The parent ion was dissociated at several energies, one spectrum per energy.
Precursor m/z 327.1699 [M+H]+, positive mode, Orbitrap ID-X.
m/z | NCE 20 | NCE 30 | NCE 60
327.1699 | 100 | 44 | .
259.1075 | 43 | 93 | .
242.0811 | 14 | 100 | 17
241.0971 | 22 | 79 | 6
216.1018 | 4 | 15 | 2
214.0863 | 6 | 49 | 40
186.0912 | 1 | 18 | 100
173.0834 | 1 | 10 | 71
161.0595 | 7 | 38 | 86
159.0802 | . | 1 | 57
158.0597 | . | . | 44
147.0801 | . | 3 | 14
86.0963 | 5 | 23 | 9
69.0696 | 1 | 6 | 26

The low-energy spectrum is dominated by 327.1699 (C19H23N2O3+), the high-energy spectrum by 186.0912 (C12H12NO+).
FRAGMENTS: 259.1075 C14H15N2O3+; 242.0811 C14H12NO3+; 241.0971 C14H13N2O2+; 216.1018 C13H14NO2+; 214.0863 C13H12NO2+; 186.0912 C12H12NO+; 173.0834 C11H11NO+; 158.0597 C10H8NO+
FORMULA: C19H22N2O3
SMILES: O=C(Cc1cc(-c2ccc3c(c2)CC(C)O3)on1)NC1CCCC1
